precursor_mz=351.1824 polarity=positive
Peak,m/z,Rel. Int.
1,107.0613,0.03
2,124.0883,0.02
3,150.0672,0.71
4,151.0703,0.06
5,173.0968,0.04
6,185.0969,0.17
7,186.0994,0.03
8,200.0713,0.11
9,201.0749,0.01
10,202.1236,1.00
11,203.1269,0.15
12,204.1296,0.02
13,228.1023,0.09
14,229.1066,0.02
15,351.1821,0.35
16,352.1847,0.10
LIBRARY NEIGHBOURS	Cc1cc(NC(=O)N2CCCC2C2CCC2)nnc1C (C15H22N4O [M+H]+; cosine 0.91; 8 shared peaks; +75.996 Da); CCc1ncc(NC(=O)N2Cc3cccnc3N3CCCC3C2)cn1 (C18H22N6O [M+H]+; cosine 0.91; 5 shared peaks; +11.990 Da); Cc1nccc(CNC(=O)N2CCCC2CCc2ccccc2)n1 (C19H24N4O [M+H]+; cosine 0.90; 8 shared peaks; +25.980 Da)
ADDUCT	[M+H]+
CANDIDATE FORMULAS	C9H25ClF2N8O2 (-1.7 ppm), C20H22N4O2 (+2.4 ppm), C17H28F2O3S (+6.9 ppm); 45 CHNOPSFCl formulas within 10 ppm
FORMULA	C20H22N4O2
FRAGMENTS	228.1023 C14H14NO2+; 202.1236 C13H16NO+; 200.0713 C12H10NO2+; 185.0969 C13H13O+; 150.0672 C7H8N3O+
SMILES	O=C(NCCc1cnccn1)N1CCC2(C=Cc3ccccc3O2)CC1
INSTRUMENT	Bruker timsTOF Pro 2
COLLISION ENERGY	20 eV
CCS	189.7
